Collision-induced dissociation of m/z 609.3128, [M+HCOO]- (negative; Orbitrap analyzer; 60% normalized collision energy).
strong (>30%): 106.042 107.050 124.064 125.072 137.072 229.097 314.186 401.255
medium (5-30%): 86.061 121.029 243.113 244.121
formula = C28H44N4O8
name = Mizagliflozin
smiles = Cc1cc(OCCCNCC(C)(C)C(N)=O)ccc1Cc1c(OC2OC(CO)C(O)C(O)C2O)n[nH]c1C(C)C
